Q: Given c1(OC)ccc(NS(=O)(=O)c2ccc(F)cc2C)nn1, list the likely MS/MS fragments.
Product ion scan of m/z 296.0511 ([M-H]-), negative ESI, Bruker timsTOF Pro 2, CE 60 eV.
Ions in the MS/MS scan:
Peak m/z = 173.008 154.997 127.003 125.041 109.046 89.040
Relative intensity = 55 21 49 22 999 188
annotation = [C7H6FO2S-] [C7H4FOS-] [C6H4FS-] - [C7H6F-] [C7H5-]
CCS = 162.6
